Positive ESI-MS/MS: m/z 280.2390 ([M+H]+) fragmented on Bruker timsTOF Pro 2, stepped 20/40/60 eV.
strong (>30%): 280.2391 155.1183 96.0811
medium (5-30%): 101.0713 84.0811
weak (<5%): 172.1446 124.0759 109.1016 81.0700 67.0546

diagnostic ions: 84.0811 = tetrahydropyridinium (piperidine type)
formula: C16H29N3O
groups: amide, secondary amine, tertiary amine, piperidine
smiles: CNC(=O)CN1CCC(NC2CCC3CCC2C3)CC1
